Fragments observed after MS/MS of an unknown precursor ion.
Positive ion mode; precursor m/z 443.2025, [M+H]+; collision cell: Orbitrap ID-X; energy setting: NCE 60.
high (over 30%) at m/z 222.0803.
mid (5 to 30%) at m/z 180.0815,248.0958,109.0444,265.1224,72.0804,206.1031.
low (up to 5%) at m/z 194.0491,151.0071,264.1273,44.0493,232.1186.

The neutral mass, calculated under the [M+H]+ assumption, is 443.2025 - 1.0073 = 442.1952 Da.
Formula: C22H27FN6OS, +0.3 ppm, RDBE 12 (one of 89 candidates at 5 ppm).
Fragment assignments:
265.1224 C11H17N6S+, loss of C11H11FO
248.0958 C11H14N5S+, loss of C11H14FNO
222.0803 C9H12N5S+, loss of C13H16FNO
180.0815 C10H11FNO+, loss of C12H17N5S
109.0444 C7H6F+, loss of C15H22N6OS; fluorobenzyl
Annotated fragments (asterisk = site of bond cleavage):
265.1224 *NCCn1ncc2c(N3CCCC3)nc(S*)nc21
222.0803 *Sc1nc(N2CCCC2)c2cnn(*)c2n1
180.0815 *CCNC(=O)Cc1ccc(F)cc1
109.0444 *Cc1ccc(F)cc1
Assigned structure CC(C)Sc1nc(N2CCCC2)c2cnn(CCNC(=O)Cc3ccc(F)cc3)c2n1; molecular formula C22H27FN6OS.
